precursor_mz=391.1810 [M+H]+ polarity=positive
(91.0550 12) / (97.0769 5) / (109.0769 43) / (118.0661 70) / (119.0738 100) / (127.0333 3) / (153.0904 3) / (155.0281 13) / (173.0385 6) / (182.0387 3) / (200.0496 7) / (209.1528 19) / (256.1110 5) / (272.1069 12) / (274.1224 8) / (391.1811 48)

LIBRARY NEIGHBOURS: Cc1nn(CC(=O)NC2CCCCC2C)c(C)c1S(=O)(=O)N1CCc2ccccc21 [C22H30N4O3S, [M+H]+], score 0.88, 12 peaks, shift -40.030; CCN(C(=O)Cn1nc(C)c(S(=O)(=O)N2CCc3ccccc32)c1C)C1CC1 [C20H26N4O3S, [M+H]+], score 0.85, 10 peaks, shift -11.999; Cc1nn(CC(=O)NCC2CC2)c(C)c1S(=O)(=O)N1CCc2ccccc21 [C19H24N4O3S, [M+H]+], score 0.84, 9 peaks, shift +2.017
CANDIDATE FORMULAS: C10H27ClN8O6 (-1.2 ppm), C17H31N2O4PS (-1.3 ppm), C19H26N4O3S (+3.0 ppm); 105 CHNOPSFCl formulas within 10 ppm
FORMULA: C19H26N4O3S
FRAGMENTS: 256.1110 C11H18N3O2S+; 155.0281 C6H7N2OS+; 119.0738 C8H9N+; 118.0661 C8H8N+; 109.0769 C6H9N2+; 97.0769 C5H9N2+; 91.0550 C7H7+
NAME: N-(butan-2-yl)-2-[4-(2,3-dihydro-1H-indole-1-sulfonyl)-3,5-dimethyl-1H-pyrazol-1-yl]acetamide
SMILES: CCC(C)NC(=O)Cn1nc(C)c(S(=O)(=O)N2CCc3ccccc32)c1C
INSTRUMENT: Bruker timsTOF Pro 2
COLLISION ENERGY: stepped 20/40/60 eV
CCS: 196.8
